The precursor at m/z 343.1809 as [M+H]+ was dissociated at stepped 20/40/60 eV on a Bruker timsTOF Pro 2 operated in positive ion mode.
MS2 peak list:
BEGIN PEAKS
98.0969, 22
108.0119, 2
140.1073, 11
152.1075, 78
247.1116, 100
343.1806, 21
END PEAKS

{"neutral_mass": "342.1726", "fragments": "247.1116 C10H19N2O3S+, 152.1075 C9H14NO+, 140.1073 C8H14NO+, 98.0969 C6H12N+", "formula": "C15H26N4O3S", "groups": "amide; sulfonamide; piperidine; pyrazole", "name": "N-(3-{2-[(3,5-dimethyl-1H-pyrazol-1-yl)methyl]piperidin-1-yl}-3-oxopropyl)methanesulfonamide", "smiles": "Cc1cc(C)n(CC2CCCCN2C(=O)CCNS(C)(=O)=O)n1"}
